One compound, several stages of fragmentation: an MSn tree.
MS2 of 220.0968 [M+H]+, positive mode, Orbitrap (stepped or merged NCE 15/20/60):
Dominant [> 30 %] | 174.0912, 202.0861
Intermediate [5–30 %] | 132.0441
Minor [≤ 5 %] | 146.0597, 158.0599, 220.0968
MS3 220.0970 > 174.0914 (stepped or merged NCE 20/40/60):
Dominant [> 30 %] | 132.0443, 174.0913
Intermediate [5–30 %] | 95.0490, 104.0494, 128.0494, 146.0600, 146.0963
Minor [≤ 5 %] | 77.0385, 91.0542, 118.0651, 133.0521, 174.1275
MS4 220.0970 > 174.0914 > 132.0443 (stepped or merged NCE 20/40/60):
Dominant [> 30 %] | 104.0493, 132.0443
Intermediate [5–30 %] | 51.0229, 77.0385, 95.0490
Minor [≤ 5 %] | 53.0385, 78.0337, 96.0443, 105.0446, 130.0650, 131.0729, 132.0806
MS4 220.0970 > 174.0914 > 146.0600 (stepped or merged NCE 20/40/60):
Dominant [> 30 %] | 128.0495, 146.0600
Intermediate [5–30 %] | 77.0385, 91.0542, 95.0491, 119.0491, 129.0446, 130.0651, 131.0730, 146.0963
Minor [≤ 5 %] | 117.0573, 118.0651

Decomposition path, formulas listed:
C12H14NO3+ -(CH2O2)-> C11H12NO+ -(C3H6)-> C8H6NO+
C12H14NO3+ -(CH2O2)-> C11H12NO+ -(C2H4)-> C9H8NO+
Molecular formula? C12H13NO3. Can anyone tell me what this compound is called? 3-(2-oxo-1,2,3,4-tetrahydroquinolin-3-yl)propanoic acid. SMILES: O=C(O)CCC1Cc2ccccc2NC1=O.
